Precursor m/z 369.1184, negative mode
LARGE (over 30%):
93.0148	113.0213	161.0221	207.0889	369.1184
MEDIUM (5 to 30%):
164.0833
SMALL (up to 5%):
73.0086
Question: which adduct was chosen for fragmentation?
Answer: [M-H]-
Question: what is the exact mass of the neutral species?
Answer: 370.1253
Question: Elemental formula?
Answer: C16H17F3N4O3
Question: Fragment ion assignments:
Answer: 207.0889 C9H11N4O2-, 164.0833 C8H10N3O-, 161.0221 C7H4F3O-, 113.0213 C6H3F2-, 93.0148 C6H2F-
Question: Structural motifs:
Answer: amide; methoxy; benzene ring; aryl fluoride
Question: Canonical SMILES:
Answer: c1cc(OC(F)F)cc(C(=O)NC2CCc3nc(COC)nn3C2)c1F
Question: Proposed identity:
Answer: 5-(difluoromethoxy)-2-fluoro-N-[2-(methoxymethyl)-5H,6H,7H,8H-[1,2,4]triazolo[1,5-a]pyridin-6-yl]benzamide
Question: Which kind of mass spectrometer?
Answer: Bruker timsTOF Pro 2
Question: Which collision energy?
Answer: 20/40/60 eV combined
Question: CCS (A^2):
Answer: 188.9
